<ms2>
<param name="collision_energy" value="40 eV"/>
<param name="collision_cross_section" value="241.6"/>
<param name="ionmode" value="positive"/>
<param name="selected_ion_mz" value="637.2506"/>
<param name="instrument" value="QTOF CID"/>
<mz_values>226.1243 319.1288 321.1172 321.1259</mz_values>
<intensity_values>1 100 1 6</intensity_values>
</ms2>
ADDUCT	[2M+H]+
FORMULA	C14H20F2N2O2S
SMILES	CCS(=O)(=O)c1ccc(N2CCN(CC(F)F)CC2)cc1
